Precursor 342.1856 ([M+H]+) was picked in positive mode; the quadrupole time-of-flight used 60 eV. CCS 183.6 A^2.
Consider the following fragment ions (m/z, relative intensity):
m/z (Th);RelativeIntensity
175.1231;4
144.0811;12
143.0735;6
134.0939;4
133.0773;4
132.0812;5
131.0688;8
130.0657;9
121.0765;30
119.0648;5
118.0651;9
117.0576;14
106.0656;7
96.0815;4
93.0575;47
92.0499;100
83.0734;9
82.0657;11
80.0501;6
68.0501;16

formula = C16H27N3O3S
smiles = CCC(COC)S(=O)(=O)NC1CCN(Cc2ccccn2)CC1
name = 1-methoxy-N-{1-[(pyridin-2-yl)methyl]piperidin-4-yl}butane-2-sulfonamide
